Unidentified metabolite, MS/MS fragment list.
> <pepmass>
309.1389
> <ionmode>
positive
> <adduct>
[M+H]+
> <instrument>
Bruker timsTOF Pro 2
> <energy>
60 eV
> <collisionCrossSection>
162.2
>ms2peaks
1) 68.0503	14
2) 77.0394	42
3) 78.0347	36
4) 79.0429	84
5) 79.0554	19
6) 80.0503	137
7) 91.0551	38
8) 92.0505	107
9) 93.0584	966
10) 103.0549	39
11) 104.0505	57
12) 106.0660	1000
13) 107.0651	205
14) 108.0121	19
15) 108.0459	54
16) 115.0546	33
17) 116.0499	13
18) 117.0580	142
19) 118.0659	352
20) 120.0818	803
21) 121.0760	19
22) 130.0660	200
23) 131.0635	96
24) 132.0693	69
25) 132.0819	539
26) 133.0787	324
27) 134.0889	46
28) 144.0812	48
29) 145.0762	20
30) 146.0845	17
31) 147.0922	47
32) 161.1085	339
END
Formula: C14H20N4O2S
Name: 3-[methyl({3-[(pyridin-4-yl)methyl]pyrrolidin-1-yl}sulfonyl)amino]propanenitrile
Smiles: c1cc(CC2CCN(S(=O)(=O)N(C)CCC#N)C2)ccn1
